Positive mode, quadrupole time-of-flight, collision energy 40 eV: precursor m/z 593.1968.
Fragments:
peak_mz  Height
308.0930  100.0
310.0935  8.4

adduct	[2M+Na]+
formula	C13H19NO4S
fragments	308.0930 C13H19NNaO4S+
